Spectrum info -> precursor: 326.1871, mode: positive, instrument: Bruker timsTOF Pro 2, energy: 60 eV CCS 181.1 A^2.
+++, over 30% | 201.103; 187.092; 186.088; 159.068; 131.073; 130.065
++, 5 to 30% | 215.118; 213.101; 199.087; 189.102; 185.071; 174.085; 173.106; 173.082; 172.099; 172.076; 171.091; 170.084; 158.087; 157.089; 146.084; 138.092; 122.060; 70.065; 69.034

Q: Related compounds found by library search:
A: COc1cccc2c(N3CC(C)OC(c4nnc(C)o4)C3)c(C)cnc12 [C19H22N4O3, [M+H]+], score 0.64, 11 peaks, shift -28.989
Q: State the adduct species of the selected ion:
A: [M+H]+
Q: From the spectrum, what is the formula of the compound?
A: C19H23N3O2
Q: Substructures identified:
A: amide; methoxy; benzene ring; pyridine; piperazine
Q: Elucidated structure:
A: COc1ccc2nc(C)cc(N3CCN(C(=O)C4CC4)CC3)c2c1
